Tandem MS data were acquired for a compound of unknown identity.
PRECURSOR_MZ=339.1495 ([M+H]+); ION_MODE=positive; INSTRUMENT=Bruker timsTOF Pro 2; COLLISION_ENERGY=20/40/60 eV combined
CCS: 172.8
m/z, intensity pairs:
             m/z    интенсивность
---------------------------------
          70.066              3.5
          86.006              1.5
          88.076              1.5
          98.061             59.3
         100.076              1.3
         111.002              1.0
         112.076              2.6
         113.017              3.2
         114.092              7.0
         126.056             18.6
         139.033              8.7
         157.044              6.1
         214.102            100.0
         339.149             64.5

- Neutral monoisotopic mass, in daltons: 338.1413
- Label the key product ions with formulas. 214.102 C9H16N3OS+, 126.056 C6H8NO2+, 98.061 C5H8NO+
- Give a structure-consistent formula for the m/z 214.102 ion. C9H16N3OS+
- Identify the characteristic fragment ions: 70.066 = pyrrolinium (proline/pyrrolidine immonium)
- Candidate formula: C15H22N4O3S
- Which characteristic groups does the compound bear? amide; lactam; tertiary amine; morpholine; thiazole
- Molecular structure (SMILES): CN1CCOC(CN(C(=O)CN2CCCC2=O)c2nccs2)C1
